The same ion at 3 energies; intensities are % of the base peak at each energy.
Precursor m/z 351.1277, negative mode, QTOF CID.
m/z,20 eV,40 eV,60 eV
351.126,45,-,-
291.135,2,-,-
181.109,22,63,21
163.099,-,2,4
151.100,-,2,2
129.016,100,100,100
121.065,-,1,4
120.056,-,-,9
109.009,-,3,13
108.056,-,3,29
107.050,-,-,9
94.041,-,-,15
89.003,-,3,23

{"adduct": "[M-H]-", "formula": "C16H18F2N4O3", "smiles": "CN(CC1OCCC1c1ncn[nH]1)C(=O)COc1ccc(F)cc1F", "name": "2-(2,4-difluorophenoxy)-N-methyl-N-{[(2S,3S)-3-(1H-1,2,4-triazol-5-yl)oxolan-2-yl]methyl}acetamide"}
